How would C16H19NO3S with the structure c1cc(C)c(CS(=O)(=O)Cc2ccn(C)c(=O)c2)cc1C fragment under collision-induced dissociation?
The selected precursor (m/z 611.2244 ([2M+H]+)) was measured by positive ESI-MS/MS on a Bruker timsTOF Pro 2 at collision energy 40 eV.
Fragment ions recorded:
mz	int	ion
306.1161	100	C16H20NO3S+
242.1540	16
123.0683	28	C7H9NO+
119.0874	10
